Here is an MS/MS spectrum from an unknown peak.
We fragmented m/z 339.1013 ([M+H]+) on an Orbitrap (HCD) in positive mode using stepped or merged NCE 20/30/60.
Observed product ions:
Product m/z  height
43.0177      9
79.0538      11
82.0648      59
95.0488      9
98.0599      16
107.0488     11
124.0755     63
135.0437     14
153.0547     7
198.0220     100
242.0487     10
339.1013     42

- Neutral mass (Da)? 338.0936
- Which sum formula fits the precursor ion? C15H19N2O5S+
- Fragment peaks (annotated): 198.0220 C8H8NO3S+, 135.0437 C8H7O2+, 124.0755 C7H10NO+, 98.0599 C5H8NO+, 82.0648 C5H8N+
- Assignment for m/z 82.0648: C5H8N+
- Seeing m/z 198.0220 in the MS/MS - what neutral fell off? C7H11NO2
- Molecular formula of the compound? C15H18N2O5S
- How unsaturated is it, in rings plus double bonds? 8
- Moieties: carboxylic acid; sulfonamide; benzene ring
- Best-matching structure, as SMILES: Cc1onc(C)c1C(C)NS(=O)(=O)c1ccc(C(=O)O)cc1C
